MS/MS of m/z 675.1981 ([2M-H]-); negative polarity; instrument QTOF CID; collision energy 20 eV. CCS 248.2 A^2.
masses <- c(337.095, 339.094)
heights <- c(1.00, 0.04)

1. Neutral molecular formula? C16H19ClN2O4
